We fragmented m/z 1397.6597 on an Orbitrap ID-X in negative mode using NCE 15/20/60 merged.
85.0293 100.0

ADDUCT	[M+HCOO]-
FORMULA	C64H104O30
PRECURSOR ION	C65H105O32-
FRAGMENTS	85.0293 C4H5O2-
SMILES	CC1OC(OC2C(OC3CCC4(C)C(CCC5(C)C4CC=C4C6CC(C)(C)CCC6(C(=O)OC6OCC(O)C(O)C6OC6OC(C)C(OC7OC(CO)C(O)C(O)C7O)C(O)C6O)C(O)CC45C)C3(C)C)OC(CO)C(OC3OCC(O)C(O)C3O)C2O)C(O)C(O)C1O
NAME	Helianthoside 2
